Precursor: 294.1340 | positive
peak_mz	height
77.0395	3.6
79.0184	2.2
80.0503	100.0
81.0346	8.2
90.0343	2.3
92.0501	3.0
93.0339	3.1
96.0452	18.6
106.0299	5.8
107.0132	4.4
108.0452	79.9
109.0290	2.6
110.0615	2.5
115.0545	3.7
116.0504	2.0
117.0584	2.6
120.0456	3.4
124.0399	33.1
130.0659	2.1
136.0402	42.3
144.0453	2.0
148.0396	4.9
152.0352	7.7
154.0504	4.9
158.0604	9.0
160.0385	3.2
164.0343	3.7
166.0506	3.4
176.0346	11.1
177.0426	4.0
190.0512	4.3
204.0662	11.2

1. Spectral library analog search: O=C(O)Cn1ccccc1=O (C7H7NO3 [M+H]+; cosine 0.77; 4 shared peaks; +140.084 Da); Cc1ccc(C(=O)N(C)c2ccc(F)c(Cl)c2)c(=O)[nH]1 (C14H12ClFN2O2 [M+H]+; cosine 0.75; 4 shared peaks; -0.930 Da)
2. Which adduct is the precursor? [M+H]+
3. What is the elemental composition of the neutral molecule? C15H19NO5
4. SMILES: C(=O)(O)c1ccc(OC(C)C)c(NC(=O)C2CCOC2)c1
5. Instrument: Bruker timsTOF Pro 2
6. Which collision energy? 60 eV
7. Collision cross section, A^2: 169.0
